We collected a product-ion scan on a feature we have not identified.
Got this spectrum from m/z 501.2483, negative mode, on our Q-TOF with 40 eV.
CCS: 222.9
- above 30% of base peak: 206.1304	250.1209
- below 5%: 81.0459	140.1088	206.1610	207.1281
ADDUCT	[2M-H]-
FORMULA	C12H17N3O3
SMILES	O=C(Cn1cc(C(=O)O)cn1)NC1CCCCC1
NAME	1-[(cyclohexylcarbamoyl)methyl]-1H-pyrazole-4-carboxylic acid
